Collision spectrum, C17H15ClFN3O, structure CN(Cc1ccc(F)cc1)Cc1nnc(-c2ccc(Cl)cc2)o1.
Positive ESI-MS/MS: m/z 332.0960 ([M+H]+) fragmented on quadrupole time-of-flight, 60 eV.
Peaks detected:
83.0295 8
109.0452 100 C7H6F+
